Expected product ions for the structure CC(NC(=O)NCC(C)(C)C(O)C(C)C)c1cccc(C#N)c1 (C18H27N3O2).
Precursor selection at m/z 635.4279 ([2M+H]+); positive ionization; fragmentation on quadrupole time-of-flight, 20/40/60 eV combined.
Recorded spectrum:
Large (> 30 %): [318.2188]
Medium (5–30 %): [300.2069, 146.1554, 128.1440]
Small (≤ 5 %): [190.0981, 160.0772, 130.0664, 111.1177]
CCS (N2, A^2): 251.4
